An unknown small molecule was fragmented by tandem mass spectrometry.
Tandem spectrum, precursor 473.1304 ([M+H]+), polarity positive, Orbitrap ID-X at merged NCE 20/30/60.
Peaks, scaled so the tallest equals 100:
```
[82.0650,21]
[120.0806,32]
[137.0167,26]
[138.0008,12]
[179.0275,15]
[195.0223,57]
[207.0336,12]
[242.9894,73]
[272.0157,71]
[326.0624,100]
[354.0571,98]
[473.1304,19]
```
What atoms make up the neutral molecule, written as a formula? C22H24N4O4S2
Which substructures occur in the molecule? amide, sulfonamide, benzene ring, piperidine, thiophene
In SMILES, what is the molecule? Cc1nc(-c2cc(S(=O)(=O)N3CCC(C(=O)N4CCc5ccccc54)CC3)c(C)s2)no1
